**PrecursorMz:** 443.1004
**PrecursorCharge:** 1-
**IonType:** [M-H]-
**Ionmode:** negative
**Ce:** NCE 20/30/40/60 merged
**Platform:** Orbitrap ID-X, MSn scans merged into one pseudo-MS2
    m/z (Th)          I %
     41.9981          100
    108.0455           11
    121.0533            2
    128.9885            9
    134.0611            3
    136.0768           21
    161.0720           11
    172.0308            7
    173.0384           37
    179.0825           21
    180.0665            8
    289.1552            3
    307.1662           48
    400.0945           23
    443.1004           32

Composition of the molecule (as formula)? C18H19F3N4O4S
Major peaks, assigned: 400.0945 C17H17F3N3O3S-; 134.0611 C8H8NO-; 41.9981 CNO-
Write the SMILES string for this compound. CN(C)S(=O)(=O)c1c[nH]c(C(=O)N2CCNC(=O)C2c2ccc(C(F)(F)F)cc2)c1
